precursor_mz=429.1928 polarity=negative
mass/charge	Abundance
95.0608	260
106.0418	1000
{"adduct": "[M-H]-", "formula": "C25H26N4O3", "name": "N-(4-{4-[(3,5-dimethyl-1H-pyrazol-1-yl)methyl]-5-methyl-1,3-oxazol-2-yl}phenyl)-2-(4-methoxyphenyl)acetamide", "smiles": "n1(Cc2nc(-c3ccc(NC(=O)Cc4ccc(OC)cc4)cc3)oc2C)nc(C)cc1C", "instrument": "Orbitrap ID-X", "collision_energy": "NCE 60%"}
